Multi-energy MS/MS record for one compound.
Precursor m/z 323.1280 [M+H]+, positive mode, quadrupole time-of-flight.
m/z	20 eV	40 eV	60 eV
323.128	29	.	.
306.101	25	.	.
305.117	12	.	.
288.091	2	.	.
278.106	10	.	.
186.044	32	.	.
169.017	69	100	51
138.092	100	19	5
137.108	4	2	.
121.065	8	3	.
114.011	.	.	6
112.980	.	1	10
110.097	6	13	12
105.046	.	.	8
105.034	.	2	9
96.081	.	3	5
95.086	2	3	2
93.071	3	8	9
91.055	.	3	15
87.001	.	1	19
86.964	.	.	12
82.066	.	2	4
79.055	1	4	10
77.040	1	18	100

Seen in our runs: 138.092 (C8H12NO+) tops the low-energy scan, 77.040 (C6H5+) tops the high-energy scan.
FRAGMENTS	306.101 C15H17ClN3O2+; 305.117 C15H18ClN4O+; 278.106 C14H17ClN3O+; 186.044 C7H9ClN3O+; 169.017 C7H6ClN2O+; 138.092 C8H12NO+; 110.097 C7H12N+; 91.055 C7H7+
FORMULA	C15H19ClN4O2
SMILES	O=C1CCC(NC(=O)c2[nH]nc(C3CC3)c2Cl)C(C2CC2)N1
NAME	4-chloro-3-cyclopropyl-N-[(2S,3R)-2-cyclopropyl-6-oxopiperidin-3-yl]-1H-pyrazole-5-carboxamide
